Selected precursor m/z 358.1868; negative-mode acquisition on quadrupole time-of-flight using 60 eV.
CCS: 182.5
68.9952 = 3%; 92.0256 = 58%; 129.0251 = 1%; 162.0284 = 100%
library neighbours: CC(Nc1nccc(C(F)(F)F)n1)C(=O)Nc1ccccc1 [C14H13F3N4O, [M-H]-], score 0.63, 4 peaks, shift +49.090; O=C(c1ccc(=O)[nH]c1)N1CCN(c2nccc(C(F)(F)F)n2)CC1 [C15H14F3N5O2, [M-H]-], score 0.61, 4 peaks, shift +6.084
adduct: [M-H]-
candidate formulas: C12H26N9O2P (-1.8 ppm), C11H30N5O6P (+2.0 ppm), C16H24F3N5O (+2.2 ppm); 41 CHNOPSFCl formulas within 10 ppm
formula: C16H24F3N5O
fragments: 162.0284 C5H3F3N3-, 92.0256 C4H2N3-
groups: urea, pyrimidine, trifluoromethyl
smiles: CC1(C)CCCN(C(=O)NCCNc2nccc(C(F)(F)F)n2)CC1
name: 4,4-dimethyl-N-(2-{[4-(trifluoromethyl)pyrimidin-2-yl]amino}ethyl)azepane-1-carboxamide
